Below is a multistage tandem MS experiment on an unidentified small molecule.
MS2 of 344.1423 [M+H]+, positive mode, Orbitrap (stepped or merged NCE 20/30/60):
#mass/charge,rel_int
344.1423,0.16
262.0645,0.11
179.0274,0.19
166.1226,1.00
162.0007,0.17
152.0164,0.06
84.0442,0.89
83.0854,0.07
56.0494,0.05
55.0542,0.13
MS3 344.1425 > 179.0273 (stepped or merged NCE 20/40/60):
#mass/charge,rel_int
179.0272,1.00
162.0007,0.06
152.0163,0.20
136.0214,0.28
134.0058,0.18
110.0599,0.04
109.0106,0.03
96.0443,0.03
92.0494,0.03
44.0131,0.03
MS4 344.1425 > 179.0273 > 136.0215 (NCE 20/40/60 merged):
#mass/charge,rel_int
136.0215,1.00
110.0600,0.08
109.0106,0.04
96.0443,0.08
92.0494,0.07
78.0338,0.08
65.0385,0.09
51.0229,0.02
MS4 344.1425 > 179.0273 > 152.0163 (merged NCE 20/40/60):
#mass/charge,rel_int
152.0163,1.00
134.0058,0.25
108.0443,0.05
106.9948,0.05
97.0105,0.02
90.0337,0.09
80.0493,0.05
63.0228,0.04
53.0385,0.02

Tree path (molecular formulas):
C18H22N3O2S+ -(C10H15NO)-> C8H7N2OS+ -(CHNO)-> C7H6NS+
C18H22N3O2S+ -(C10H15NO)-> C8H7N2OS+ -(CHN)-> C7H6NOS+
FORMULA: C18H21N3O2S
SMILES: O=C(NC1CC(=O)N(C2CCCCC2)C1)c1cnc2ccsc2c1
